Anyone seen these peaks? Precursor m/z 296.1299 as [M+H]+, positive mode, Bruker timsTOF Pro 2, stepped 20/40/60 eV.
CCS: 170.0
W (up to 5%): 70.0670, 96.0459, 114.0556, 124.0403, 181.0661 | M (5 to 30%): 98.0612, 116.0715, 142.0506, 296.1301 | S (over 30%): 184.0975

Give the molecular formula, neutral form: C15H18FNO4. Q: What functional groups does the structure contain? carboxylic acid; amide; benzene ring; pyrrolidine; aryl fluoride. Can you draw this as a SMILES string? O=C(O)C1CCN(C(=O)CCCOc2cccc(F)c2)C1. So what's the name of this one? 1-[4-(3-fluorophenoxy)butanoyl]pyrrolidine-3-carboxylic acid.
